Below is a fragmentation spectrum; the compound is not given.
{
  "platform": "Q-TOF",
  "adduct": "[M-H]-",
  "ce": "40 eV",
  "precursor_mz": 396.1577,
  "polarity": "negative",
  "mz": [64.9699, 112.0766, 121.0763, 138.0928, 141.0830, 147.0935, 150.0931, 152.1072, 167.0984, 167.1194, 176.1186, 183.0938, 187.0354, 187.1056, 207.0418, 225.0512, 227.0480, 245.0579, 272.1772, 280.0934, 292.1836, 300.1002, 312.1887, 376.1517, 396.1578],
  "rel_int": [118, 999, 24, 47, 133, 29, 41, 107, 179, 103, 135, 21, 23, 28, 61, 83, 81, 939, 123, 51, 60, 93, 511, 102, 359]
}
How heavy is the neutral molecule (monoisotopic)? 397.1647
Parent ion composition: C16H25F3N3O3S-
Fragment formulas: 245.0579 C7H12F3N2O2S-; 152.1072 C9H14NO-; 141.0830 C7H10FN2-; 112.0766 C6H10NO-; 64.9699 HO2S-
Formula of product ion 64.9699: HO2S-
What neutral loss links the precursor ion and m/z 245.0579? C9H13NO
Which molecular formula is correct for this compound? C16H26F3N3O3S
Total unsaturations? 4
What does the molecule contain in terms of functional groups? amide, tertiary amine, sulfonamide, piperidine, trifluoromethyl
Q: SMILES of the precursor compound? O=C(C1CCCC1)N1CC(S(=O)(=O)NC2CCCN(CC(F)(F)F)C2)C1
